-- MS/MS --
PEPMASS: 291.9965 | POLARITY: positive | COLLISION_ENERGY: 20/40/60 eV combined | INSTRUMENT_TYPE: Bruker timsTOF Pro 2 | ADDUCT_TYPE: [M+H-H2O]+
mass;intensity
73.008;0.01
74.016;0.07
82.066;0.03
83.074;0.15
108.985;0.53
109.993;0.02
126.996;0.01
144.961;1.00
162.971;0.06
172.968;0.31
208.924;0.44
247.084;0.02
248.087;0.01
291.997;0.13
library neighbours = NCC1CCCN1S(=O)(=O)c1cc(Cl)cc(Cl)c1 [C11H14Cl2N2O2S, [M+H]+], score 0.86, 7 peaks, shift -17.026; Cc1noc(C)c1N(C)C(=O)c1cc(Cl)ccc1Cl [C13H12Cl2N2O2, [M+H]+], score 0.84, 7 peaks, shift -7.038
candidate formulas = C11H13Cl2NO3S (+1.5 ppm), C10H13ClNO4PS (+2.1 ppm), C11H5F5NO2P (+6.4 ppm), C9H2F2N7O2P (+7.2 ppm); 70 CHNOPSFCl formulas within 10 ppm
formula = C11H13Cl2NO3S
smiles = O=S(=O)(NC1CC(C)(O)C1)c1cc(Cl)cc(Cl)c1
